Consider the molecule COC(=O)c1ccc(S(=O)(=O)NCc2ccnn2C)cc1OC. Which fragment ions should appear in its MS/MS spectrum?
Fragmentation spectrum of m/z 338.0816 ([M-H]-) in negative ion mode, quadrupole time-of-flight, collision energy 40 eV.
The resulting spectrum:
81.046:11[C4H5N2-] 91.019:3 108.021:2 121.030:3[C7H5O2-] 135.009:7 136.016:7 150.033:42 156.022:2[C5H6N3OS-] 165.056:42[C9H9O3-] 167.035:100 174.035:8 181.051:40 228.079:3 229.019:9[C9H9O5S-] 258.084:2
